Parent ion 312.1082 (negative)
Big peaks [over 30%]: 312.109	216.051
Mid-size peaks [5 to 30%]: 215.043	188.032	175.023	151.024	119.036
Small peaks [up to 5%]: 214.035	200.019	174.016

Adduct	[M-H]-
Formula	C13H14F3N5O
Smiles	Cc1cc(NC2C=CC(CO)C2)n2nc(C(F)(F)F)nc2n1
Instrument	Bruker timsTOF Pro 2
Collision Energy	stepped 20/40/60 eV
Ccs	168.2
